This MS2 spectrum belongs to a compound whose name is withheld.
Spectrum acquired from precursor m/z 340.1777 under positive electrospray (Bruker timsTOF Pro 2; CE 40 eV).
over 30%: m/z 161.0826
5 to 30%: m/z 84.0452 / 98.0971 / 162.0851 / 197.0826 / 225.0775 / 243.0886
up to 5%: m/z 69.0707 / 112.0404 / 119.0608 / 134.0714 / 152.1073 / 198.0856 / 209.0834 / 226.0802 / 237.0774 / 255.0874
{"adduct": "[M+H]+", "formula": "C18H21N5O2", "smiles": "O=C(Nc1ccccc1-c1nnc[nH]1)C1CC(=O)N(C2CCCC2)C1"}
